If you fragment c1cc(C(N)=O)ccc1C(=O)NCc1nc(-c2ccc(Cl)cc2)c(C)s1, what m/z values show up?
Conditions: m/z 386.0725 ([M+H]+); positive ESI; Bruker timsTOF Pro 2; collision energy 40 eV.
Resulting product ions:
# m/z	I [%]	Annotation
222.014	63.3	C11H9ClNS+
187.045	10.1	C11H9NS+
181.996	55.7
180.988	4.0
148.040	100.0	C8H6NO2+
120.045	12.7	C7H6NO+
103.018	15.6	C7H3O+
CCS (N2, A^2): 199.1
